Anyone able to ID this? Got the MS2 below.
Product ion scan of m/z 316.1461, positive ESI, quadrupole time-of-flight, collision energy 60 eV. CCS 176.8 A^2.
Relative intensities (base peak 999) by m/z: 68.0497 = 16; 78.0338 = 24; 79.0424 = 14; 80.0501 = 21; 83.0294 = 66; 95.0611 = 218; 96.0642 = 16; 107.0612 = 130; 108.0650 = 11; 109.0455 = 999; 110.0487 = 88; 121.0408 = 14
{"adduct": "[M+H]+", "fragments": "109.0455 C7H6F+", "formula": "C17H18FN3O2", "groups": "amide; benzene ring; pyridine; aryl fluoride", "smiles": "n1cccc(NC(=O)CNC(=O)C(CC)c2ccc(F)cc2)c1"}
